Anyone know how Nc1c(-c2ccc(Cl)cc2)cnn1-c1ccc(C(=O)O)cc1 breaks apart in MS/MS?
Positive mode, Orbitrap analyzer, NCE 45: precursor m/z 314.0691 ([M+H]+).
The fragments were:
(65.039,4)
(132.068,16)
(140.026,5)
(163.050,37)
(165.021,8)
(177.022,12)
(206.084,5)
(208.100,28)
(218.084,9)
(226.042,6)
(242.061,11)
(243.068,5)
(251.081,4)
(252.089,100)
(262.073,5)
(278.092,31)
(279.100,13)
(287.058,17)
(297.043,10)
(314.069,25)
